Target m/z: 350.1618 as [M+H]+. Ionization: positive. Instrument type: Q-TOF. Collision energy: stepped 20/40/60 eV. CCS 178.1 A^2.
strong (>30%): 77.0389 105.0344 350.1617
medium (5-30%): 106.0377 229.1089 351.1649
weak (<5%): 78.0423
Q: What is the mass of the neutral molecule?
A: 349.1539
Q: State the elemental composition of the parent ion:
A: C19H20N5O2+
Q: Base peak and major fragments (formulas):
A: 229.1089 C12H13N4O+, 105.0344 C7H5O+, 77.0389 C6H5+
Q: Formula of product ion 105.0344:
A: C7H5O+
Q: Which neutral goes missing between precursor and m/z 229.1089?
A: C7H7NO
Q: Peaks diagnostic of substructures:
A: 105.0344 = benzoyl; 77.0389 = phenyl
Q: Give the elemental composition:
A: C19H19N5O2
Q: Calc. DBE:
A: 13
Q: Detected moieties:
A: amide; benzene ring; piperidine; pyrimidine
Q: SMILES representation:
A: Cc1ccnc(-c2noc(C3CCCN(C(=O)c4ccccc4)C3)n2)n1
